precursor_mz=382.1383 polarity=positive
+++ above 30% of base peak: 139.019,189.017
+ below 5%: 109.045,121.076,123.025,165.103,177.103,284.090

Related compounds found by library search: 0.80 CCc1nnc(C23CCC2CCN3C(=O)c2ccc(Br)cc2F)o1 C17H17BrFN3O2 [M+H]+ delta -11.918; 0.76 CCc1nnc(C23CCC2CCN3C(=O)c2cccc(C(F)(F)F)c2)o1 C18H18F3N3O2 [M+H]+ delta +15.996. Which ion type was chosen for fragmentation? [M+H]+. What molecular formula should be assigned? C18H18F3N3O3. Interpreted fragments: 189.017 C8H4F3O2+, 139.019 C7H4FO2+, 109.045 C7H6F+. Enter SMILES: CCc1nnc(C23CCC2CCN3C(=O)c2ccc(OC(F)F)cc2F)o1. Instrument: Bruker timsTOF Pro 2. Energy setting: 40 eV. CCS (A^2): 186.8.
